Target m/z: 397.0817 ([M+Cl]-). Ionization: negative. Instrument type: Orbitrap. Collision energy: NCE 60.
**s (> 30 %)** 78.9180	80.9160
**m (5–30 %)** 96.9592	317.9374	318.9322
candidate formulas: C15H18ClF3N4O (+0.5 ppm), C10H18N8O5S (+0.6 ppm), C16H16F2N6S (-0.6 ppm), C10H16ClFN10O2 (-2.0 ppm), C11H19F4N4O3P (-2.2 ppm); 62 CHNOPSFCl formulas within 5 ppm
formula: C16H16F2N6S
